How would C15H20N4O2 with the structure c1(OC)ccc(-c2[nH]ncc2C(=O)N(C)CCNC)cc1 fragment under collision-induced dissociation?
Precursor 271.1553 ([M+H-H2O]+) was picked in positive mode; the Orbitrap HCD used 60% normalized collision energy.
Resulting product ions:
30-100%:
227.1292 [C13H15N4+]
5-30%:
256.1319 [C14H16N4O+], 255.1241 [C14H15N4O+], 228.1370, 213.1136 [C12H13N4+], 201.1135, 199.1230, 175.0980
